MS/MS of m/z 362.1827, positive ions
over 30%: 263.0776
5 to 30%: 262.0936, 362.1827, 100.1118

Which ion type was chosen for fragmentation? [M+H]+. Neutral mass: 361.1750. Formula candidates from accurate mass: C17H23N5O4 (+1.2 ppm), C18H19N9 (-2.5 ppm), C14H30ClF2N3OS (-3.3 ppm); 28 CHNOPSFCl formulas within 5 ppm. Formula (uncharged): C17H23N5O4. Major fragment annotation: 263.0776 C11H11N4O4+, 262.0936 C11H12N5O3+, 100.1118 C6H14N+. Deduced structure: Cn1c(=O)c2nc(CCC(=O)NC3CCCCC3)c(=O)[nH]c2n(C)c1=O. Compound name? N-cyclohexyl-3-(7-hydroxy-1,3-dimethyl-2,4-dioxo-1,2,3,4-tetrahydropteridin-6-yl)propanamide. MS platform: Orbitrap ID-X. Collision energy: 20% (normalized).
